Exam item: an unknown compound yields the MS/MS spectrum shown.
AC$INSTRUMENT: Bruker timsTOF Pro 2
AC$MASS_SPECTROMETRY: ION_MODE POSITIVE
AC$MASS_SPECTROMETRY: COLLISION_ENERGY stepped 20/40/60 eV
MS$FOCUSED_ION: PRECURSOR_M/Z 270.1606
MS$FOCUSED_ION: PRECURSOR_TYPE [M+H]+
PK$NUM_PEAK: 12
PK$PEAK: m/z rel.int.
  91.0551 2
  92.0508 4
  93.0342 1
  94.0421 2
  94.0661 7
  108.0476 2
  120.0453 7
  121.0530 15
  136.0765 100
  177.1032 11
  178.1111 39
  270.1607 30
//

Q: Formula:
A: C16H19N3O
Q: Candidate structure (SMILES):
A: Oc1ccc(N2CCN(Cc3cccnc3)CC2)cc1
